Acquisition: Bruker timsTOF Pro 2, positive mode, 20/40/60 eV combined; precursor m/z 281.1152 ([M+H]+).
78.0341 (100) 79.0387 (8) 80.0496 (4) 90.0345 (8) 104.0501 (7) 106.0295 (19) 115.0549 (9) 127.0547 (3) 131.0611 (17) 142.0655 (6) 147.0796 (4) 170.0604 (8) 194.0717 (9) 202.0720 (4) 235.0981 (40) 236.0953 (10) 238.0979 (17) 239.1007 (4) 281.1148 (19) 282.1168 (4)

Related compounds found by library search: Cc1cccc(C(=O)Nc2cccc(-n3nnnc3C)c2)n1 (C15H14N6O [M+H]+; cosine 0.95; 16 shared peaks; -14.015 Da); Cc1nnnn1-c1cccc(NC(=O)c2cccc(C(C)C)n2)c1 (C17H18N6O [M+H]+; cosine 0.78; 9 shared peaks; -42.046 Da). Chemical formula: C14H12N6O. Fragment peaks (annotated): 202.0720 C9H8N5O+; 106.0295 C6H4NO+; 104.0501 C7H6N+; 90.0345 C6H4N+; 80.0496 C5H6N+; 78.0341 C5H4N+. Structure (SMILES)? Cc1nnnn1-c1cccc(NC(=O)c2ccccn2)c1.
